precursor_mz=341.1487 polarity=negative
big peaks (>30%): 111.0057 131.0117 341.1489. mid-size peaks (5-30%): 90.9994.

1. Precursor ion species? [M-H]-
2. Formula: C17H21F3N2O2
3. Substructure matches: amide, tertiary amine, benzene ring, piperidine, aryl fluoride
4. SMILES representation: O=C(NC1CCN(CC2CCOC2)CC1)c1cc(F)c(F)c(F)c1
5. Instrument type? Bruker timsTOF Pro 2
6. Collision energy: 20/40/60 eV combined
7. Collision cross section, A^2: 185.0
